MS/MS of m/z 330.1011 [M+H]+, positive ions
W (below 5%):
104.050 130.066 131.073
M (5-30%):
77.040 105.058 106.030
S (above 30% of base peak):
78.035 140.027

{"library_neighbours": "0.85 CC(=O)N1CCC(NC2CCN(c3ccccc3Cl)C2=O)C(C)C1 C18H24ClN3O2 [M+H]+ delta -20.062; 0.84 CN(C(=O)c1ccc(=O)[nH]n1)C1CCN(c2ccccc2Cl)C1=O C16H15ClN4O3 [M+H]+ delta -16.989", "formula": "C17H16ClN3O2", "fragments": "140.027 C7H7ClN+, 131.073 C9H9N+, 130.066 C9H8N+, 106.030 C6H4NO+, 105.058 C7H7N+, 104.050 C7H6N+, 78.035 C5H4N+, 77.040 C6H5+", "diagnostic_ions": "77.040 = phenyl", "groups": "amide; lactam; benzene ring; pyridine; aryl chloride", "smiles": "CN(C(=O)c1ccccn1)C1CCN(c2ccccc2Cl)C1=O", "instrument": "Bruker timsTOF Pro 2", "collision_energy": "60 eV", "ccs": "172.6"}
